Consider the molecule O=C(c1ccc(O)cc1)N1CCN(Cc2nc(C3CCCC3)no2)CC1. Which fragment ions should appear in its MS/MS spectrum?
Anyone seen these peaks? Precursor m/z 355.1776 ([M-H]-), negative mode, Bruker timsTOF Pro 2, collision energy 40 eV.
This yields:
strong (>30%): 160.040 189.067 217.100
medium (5-30%): 120.021
